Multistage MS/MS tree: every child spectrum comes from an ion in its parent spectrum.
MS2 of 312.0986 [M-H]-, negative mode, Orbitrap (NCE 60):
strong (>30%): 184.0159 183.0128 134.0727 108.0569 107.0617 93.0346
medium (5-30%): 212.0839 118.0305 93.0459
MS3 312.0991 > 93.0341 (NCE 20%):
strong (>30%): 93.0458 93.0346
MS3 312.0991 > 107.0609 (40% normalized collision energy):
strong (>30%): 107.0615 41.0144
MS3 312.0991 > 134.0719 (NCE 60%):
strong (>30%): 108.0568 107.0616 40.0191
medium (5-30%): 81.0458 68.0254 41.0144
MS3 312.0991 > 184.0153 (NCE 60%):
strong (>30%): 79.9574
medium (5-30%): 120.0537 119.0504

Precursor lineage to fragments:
C16H14N3O4- -(C10H9N3O3)-> C6H5O-
C16H14N3O4- -(C9H6O4)-> C7H8N3-
C16H14N3O4- -(C7H12O2)-> C9H2N3O2-
Proposed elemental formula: C16H15N3O4. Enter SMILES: Cc1cc(C(=O)N2CCOc3ccccc3C2C(=O)O)ncn1.
